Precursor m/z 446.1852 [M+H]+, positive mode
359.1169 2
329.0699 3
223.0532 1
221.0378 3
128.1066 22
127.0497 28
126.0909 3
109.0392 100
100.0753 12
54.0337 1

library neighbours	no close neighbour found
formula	C21H27N5O4S
smiles	n1(C)ccc(C(=O)N(CCCN2CCOCC2)c2nc3c(OC)ccc(OC)c3s2)n1
instrument	Orbitrap ID-X
collision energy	60% (normalized)
